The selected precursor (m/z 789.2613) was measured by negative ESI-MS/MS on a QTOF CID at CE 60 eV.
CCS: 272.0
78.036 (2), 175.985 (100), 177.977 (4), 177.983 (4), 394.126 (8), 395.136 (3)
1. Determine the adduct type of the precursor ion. [2M-H]-
2. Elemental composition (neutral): C18H25N3O3S2
3. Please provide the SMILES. CCc1ccc(C(CNC(=O)c2sc(S(N)(=O)=O)cc2C)N(C)C)cc1
